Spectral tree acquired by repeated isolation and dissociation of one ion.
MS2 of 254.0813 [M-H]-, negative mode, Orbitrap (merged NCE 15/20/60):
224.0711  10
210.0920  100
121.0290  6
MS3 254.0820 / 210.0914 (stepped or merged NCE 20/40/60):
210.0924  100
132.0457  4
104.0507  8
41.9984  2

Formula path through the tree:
C15H12NO3-, minus CO2 gives C14H12NO-
formula	C15H13NO3
class	Benzoic acids and derivatives
smiles	O=C(NC(C(=O)O)c1ccccc1)c1ccccc1
